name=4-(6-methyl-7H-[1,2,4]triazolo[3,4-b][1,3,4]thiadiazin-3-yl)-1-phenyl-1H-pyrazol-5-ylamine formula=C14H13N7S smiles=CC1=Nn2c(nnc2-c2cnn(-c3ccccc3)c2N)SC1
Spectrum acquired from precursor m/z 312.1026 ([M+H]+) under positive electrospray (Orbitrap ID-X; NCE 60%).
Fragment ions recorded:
59.990 7
128.049 5 C9H6N+
131.060 7
158.071 8 C9H8N3+
183.066 13
184.074 100
185.082 33
212.093 6
